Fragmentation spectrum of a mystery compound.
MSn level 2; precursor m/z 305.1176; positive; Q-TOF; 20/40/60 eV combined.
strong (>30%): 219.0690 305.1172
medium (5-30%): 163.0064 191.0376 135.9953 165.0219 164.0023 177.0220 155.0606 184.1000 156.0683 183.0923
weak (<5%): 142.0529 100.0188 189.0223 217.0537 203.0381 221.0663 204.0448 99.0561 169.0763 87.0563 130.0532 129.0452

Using [M+H]+, the arithmetic 305.1176 - 1.0073 gives 304.1103 Da for M.
50 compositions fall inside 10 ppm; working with C15H17ClN4O (+4.1 ppm; RDBE 9).
Product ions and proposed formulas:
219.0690 C12H12ClN2+, loss of C3H6N2O
191.0376 C10H8ClN2+, loss of C5H10N2O
184.1000 C12H12N2+, loss of C3H6ClN2O
177.0220 C9H6ClN2+, loss of C6H12N2O
165.0219 C8H6ClN2+, loss of C7H12N2O
163.0064 C8H4ClN2+, loss of C7H14N2O
156.0683 C10H8N2+, loss of C5H10ClN2O
155.0606 C10H7N2+, loss of C5H11ClN2O
135.9953 C7H3ClN+, loss of C8H15N3O
The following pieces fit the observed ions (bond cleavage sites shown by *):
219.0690 *C1CCCN(c2ccc(C#N)c(Cl)c2)C1
184.1000 *c1cc(N2CCCC(*)C2)ccc1C#N
135.9953 *c1ccc(C#N)c(Cl)c1
Spectrum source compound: N#Cc1ccc(N2CCCC(N3CCNC3=O)C2)cc1Cl, C15H17ClN4O.
